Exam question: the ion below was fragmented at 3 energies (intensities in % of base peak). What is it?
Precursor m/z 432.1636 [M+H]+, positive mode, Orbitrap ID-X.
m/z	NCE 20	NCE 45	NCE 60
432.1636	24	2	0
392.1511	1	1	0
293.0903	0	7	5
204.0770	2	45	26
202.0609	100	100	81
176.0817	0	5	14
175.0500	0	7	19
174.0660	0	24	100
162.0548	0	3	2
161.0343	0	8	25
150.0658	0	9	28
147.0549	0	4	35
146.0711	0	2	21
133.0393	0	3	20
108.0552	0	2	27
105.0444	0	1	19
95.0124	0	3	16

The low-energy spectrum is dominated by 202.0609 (C10H8N3O2+), the high-energy spectrum by 174.0660 (C9H8N3O+).
1. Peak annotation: 204.0770 C10H10N3O2+, 202.0609 C10H8N3O2+, 176.0817 C9H10N3O+, 175.0500 C9H7N2O2+, 174.0660 C9H8N3O+, 161.0343 C8H5N2O2+, 147.0549 C8H7N2O+, 146.0711 C8H8N3+
2. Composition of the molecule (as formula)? C21H20F3N5O2
3. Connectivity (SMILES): Cn1cc(-n2cc(C(=O)N3CCN(c4cccc(C(F)(F)F)c4)CC3)ccc2=O)cn1
